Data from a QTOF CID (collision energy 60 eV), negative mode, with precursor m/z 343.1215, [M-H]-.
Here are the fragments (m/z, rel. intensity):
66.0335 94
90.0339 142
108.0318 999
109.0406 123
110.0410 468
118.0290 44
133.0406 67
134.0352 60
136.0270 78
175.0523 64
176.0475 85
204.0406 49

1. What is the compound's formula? C17H17FN4O3
2. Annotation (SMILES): CN(C(=O)c1cc(C(N)=O)c[nH]1)C1CCN(c2ccccc2F)C1=O
